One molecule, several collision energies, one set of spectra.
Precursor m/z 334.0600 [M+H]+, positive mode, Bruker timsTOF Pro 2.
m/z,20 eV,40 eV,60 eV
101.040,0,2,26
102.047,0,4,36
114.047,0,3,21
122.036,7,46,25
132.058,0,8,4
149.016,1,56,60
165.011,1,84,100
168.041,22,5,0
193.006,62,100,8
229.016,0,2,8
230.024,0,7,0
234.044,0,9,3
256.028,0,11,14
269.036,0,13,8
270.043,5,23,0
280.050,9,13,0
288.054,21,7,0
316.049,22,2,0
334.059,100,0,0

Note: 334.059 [C15H13ClN3O4+] is the top peak at low CE, replaced by 165.011 [C9H6ClO+] once the energy is high.
- Annotate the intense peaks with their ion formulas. 316.049 C15H11ClN3O3+; 288.054 C14H11ClN3O2+; 270.043 C14H9ClN3O+; 256.028 C13H7ClN3O+; 193.006 C10H6ClO2+; 168.041 C6H6N3O3+; 165.011 C9H6ClO+; 149.016 C9H6Cl+
- Deduce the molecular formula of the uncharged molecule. C15H12ClN3O4
- What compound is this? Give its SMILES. Clc1ccc2c(c1)C=C(C(=O)Nc1ccn(CC(=O)O)n1)CO2
- Which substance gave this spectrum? 2-[3-(6-chloro-2H-chromene-3-amido)-1H-pyrazol-1-yl]acetic acid
